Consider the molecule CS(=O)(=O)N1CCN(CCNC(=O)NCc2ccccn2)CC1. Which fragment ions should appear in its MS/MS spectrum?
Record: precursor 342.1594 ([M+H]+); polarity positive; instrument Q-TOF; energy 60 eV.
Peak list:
mass         Height       annotation
70.065       0.09         C4H8N+
92.050       1.00         C6H6N+
99.092       0.68         C5H11N2+
109.076      0.08         C6H9N2+
112.100      0.07         C6H12N2+
113.071      0.10         C5H9N2O+
135.056      0.15         C7H7N2O+
